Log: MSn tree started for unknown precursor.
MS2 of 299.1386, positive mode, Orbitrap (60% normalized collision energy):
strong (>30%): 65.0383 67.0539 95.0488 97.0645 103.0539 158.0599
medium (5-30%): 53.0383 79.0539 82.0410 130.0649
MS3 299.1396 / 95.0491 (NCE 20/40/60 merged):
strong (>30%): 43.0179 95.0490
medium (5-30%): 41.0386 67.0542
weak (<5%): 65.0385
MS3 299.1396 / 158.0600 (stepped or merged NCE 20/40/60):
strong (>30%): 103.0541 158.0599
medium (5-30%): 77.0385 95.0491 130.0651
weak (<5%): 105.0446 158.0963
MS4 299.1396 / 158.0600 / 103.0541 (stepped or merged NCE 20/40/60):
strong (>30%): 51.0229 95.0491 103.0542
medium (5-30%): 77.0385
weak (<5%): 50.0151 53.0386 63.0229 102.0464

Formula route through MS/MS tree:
C17H19N2O3+, minus C11H12N2O2 gives C6H7O+
C17H19N2O3+, minus C7H11NO2 gives C10H8NO+, minus C2HNO gives C8H7+
1. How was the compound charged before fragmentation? [M+H]+
2. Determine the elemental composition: C17H18N2O3
3. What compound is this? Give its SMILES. COCC(NC(=O)c1cc2cccc(C)c2[nH]1)c1ccco1
